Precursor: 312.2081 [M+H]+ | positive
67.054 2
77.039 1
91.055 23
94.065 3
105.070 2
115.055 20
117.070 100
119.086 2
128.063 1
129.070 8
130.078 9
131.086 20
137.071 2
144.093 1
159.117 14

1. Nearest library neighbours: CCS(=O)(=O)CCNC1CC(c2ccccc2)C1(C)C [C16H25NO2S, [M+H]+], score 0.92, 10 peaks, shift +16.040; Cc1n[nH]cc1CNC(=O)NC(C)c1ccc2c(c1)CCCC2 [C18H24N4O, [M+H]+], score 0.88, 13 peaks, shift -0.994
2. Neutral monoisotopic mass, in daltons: 311.1998
3. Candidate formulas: C17H30NO2P (-1.9 ppm), C19H25N3O (+3.4 ppm), C13H27F2N3O3 (-3.9 ppm), C11H29N5O3S (+5.5 ppm); 14 CHNOPSFCl formulas within 10 ppm
4. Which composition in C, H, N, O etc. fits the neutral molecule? C19H25N3O
5. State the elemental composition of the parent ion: C19H26N3O+
6. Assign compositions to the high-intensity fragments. 159.117 C12H15+, 131.086 C10H11+, 117.070 C9H9+, 115.055 C9H7+, 91.055 C7H7+
7. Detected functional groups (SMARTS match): nitrile; urea; benzene ring; piperidine
8. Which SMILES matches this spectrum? CC(NC(=O)N1CCC(C#N)CC1)c1ccc2c(c1)CCCC2
9. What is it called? 4-cyano-N-[1-(5,6,7,8-tetrahydronaphthalen-2-yl)ethyl]piperidine-1-carboxamide
10. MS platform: Bruker timsTOF Pro 2
11. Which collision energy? 60 eV
12. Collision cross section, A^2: 184.1
